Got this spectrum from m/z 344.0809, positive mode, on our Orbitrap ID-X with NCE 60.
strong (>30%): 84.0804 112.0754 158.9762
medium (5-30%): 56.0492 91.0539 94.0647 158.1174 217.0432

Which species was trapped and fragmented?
[M+H]+
How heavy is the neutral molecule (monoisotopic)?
343.0742
What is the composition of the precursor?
C16H20Cl2NO3+
Suggest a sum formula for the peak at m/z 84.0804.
C5H10N+
Key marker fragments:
91.0539 = benzyl/tropylium; 84.0804 = tetrahydropyridinium (piperidine type)
Empirical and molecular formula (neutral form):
C16H19Cl2NO3
Structure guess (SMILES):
c1(Cl)ccc(CC(=O)N2CCC(C(=O)OCC)CC2)cc1Cl
